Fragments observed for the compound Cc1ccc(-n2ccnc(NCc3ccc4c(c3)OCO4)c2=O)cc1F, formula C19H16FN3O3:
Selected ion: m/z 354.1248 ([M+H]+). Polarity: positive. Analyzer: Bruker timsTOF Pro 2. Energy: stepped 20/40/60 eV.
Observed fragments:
77.039   6; 79.054   2; 105.034   4; 135.045   100; 232.088   6; 354.125   11
